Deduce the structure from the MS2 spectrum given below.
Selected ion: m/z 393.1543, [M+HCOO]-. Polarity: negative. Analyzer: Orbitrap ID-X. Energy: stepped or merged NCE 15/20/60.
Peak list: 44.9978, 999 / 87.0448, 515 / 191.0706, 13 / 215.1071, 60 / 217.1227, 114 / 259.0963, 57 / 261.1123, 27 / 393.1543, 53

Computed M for [M+HCOO]-: 393.1543 - 44.9982 = 348.1561
Even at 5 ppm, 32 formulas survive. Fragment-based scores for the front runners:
C20H25FO2S +0.5 ppm, 100%
C19H24O6 -3.4 ppm, 100%
C15H20N6O4 +4.3 ppm, 100%
Coverage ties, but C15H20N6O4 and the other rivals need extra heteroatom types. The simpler C19H24O6 is right (-3.4 ppm; RDBE 8).
Fragments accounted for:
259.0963 C15H15O4-, loss of C5H10O4
217.1227 C14H17O2-, loss of C6H8O6
215.1071 C14H15O2-, loss of C6H10O6
87.0448 C4H7O2-, loss of C16H18O6
44.9978 CHO2-, loss of C19H24O6
Cleavage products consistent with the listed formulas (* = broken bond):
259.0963 *C1CC(C)(O)C=CC(=O)C(C)=CC2OC(=O)C(=C)C12
87.0448 *OC(=O)C(C)C
Top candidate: tagitinin C, C19H24O6, SMILES C=C1C(=O)OC2C=C(C)C(=O)C=CC(C)(O)CC(OC(=O)C(C)C)C12
Biosynthetic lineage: Terpenoids / Sesquiterpenoids / Germacrane sesquiterpenoids
